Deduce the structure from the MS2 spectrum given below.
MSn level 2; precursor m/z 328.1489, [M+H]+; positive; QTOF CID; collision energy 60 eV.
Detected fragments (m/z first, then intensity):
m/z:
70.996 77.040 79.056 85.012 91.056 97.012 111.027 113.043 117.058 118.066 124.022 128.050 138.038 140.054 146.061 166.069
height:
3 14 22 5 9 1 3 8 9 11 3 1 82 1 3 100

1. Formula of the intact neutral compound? C18H21N3OS
2. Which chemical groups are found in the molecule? amide, pyridine, thiazole
3. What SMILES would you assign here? CC(NC(=O)C1CC1c1cccnc1)c1nc2c(s1)CCCC2
